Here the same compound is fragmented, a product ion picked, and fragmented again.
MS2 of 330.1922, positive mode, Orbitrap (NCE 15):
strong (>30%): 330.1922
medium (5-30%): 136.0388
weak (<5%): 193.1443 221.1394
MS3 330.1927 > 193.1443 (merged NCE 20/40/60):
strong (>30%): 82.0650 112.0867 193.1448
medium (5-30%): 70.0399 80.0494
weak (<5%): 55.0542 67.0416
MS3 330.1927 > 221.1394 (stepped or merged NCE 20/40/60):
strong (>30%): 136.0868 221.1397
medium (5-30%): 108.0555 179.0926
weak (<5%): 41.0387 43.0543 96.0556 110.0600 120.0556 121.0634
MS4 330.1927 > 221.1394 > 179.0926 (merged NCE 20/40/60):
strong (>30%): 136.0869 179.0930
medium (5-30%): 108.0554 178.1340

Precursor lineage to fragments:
C17H24N5O2+ -(C7H7NO2)-> C10H17N4+
C17H24N5O2+ -(C6H7NO)-> C11H17N4O+ -(C3H6)-> C8H11N4O+
Precursor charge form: [M+H]+
Chemical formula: C17H23N5O2
SMILES: CCCn1cnnc1C1CCN(C(=O)c2ccc(OC)nc2)CC1
Name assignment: 2-METHOXY-5-[4-(4-PROPYL-4H-1,2,4-TRIAZOL-3-YL)PIPERIDINE-1-CARBONYL]PYRIDINE
